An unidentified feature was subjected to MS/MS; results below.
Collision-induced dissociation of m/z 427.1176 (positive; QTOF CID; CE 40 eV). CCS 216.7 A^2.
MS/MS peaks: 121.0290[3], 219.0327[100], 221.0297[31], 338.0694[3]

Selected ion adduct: [M+H]+. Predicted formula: C21H19ClN4O4. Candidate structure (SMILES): COC(=O)CNC(=O)c1ccc(NC(=O)c2cnn(-c3cccc(Cl)c3)c2C)cc1. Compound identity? methyl 2-({4-[1-(3-chlorophenyl)-5-methyl-1H-pyrazole-4-amido]phenyl}formamido)acetate.
